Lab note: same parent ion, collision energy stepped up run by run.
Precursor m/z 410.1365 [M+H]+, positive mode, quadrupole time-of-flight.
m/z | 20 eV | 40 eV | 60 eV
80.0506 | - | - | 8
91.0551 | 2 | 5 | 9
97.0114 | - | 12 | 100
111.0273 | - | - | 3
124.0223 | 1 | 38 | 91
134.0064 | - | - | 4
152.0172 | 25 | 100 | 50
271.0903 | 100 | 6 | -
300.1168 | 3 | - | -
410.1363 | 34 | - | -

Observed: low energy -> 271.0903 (C15H15N2OS+) base peak; high energy -> 97.0114 (C5H5S+) base peak.
Formula	C22H23N3OS2
Smiles	C1CN(C(CNC(=O)c2scnc2C2CC2)c2ccccc2)Cc2ccsc21
